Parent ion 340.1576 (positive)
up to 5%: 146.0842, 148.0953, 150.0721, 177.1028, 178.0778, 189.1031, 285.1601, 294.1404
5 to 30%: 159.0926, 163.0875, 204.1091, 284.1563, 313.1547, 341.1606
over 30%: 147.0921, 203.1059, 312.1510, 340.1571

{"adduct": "[M+H]+", "candidate_formulas": "C18H18FN5O (+2.3 ppm), C10H25N7O2S2 (-2.3 ppm), C18H21N5S (-4.3 ppm), C17H22FNO5 (+6.3 ppm), C13H25NO9 (-7.7 ppm); 41 CHNOPSFCl formulas within 10 ppm", "formula": "C18H18FN5O", "fragments": "178.0778 C9H9FN3+; 163.0875 C9H11N2O+; 147.0921 C9H11N2+", "smiles": "Cc1cc(C)c(NC(=O)c2cn(Cc3cccc(F)c3)nn2)c(C)n1", "name": "1-[(3-fluorophenyl)methyl]-N-(2,4,6-trimethylpyridin-3-yl)-1H-1,2,3-triazole-4-carboxamide", "instrument": "Bruker timsTOF Pro 2", "collision_energy": "20 eV", "ccs": "189.6"}
